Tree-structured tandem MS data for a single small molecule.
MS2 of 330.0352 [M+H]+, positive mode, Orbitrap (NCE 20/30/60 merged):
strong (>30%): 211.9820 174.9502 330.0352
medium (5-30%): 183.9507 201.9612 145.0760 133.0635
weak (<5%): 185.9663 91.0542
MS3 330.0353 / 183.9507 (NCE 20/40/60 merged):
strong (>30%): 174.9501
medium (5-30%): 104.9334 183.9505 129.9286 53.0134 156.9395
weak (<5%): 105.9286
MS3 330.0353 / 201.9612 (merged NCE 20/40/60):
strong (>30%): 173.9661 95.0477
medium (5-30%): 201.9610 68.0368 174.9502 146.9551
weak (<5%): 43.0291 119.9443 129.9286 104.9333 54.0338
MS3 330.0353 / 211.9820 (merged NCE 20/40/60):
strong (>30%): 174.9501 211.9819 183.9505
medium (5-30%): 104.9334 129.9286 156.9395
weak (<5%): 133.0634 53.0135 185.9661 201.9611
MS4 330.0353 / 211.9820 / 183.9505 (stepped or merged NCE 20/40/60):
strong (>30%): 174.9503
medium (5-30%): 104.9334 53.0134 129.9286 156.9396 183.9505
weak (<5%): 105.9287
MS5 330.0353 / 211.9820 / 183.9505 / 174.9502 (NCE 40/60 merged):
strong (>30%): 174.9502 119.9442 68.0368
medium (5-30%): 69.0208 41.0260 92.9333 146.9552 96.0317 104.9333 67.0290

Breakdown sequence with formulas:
C14H13BrN5+, minus C9H10N2 gives C5H3BrN3+
C14H13BrN5+, minus C7H6N2 gives C7H7BrN3+, minus C2H4 gives C5H3BrN3+
Formula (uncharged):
C14H12BrN5
Output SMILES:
Brc1cnc(N2CC(n3cnc4ccccc43)C2)nc1
